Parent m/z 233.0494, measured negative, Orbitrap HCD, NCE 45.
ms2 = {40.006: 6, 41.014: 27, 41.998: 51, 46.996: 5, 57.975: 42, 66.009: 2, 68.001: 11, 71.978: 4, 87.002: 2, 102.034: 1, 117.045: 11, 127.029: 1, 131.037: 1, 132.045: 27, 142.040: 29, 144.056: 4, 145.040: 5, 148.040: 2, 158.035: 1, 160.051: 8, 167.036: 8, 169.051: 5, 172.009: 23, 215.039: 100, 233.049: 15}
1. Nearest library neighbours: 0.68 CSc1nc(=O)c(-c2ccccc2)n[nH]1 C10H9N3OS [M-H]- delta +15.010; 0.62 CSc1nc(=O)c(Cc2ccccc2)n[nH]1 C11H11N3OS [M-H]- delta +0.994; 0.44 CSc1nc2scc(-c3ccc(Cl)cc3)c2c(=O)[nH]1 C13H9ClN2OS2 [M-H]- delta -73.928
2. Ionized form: [M-H]-
3. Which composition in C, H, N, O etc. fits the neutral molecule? C10H10N4OS
4. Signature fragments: 41.998 = cyanate
5. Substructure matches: aniline nitrogen; thioether; benzene ring
6. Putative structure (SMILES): CSc1nc(=O)c(-c2ccccc2N)n[nH]1
